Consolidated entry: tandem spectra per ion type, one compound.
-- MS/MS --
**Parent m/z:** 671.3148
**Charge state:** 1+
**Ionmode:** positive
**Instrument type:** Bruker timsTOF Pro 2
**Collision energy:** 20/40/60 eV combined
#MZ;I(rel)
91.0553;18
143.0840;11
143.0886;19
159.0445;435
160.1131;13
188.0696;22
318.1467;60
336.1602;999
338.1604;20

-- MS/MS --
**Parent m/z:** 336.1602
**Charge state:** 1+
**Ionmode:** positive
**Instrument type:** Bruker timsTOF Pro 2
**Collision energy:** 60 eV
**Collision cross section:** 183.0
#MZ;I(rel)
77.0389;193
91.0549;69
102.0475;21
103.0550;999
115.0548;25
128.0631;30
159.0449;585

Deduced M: 335.1538 from 671.3148 as [2M+H]+, 335.1529 from 336.1602 as [M+H]+.
FORMULA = C21H21NO3
FRAGMENTS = from the [2M+H]+ precursor, 336.1602 C21H22NO3+; 318.1467 C21H20NO2+; 159.0445 C10H7O2+
SMILES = Cc1cccc2cc(C(=O)N3CCC(CO)(c4ccccc4)C3)oc12
